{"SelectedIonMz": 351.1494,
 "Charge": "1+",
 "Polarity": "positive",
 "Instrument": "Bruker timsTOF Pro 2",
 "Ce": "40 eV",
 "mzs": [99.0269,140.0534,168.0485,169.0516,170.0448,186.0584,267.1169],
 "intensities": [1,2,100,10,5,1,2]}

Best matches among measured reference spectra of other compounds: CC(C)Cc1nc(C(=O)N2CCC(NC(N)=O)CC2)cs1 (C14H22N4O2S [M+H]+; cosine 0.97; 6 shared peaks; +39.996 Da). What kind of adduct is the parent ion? [M+H]+. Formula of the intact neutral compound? C16H22N4O3S. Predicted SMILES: COC1CC(c2nnc(C)o2)N(C(=O)c2csc(CC(C)C)n2)C1.
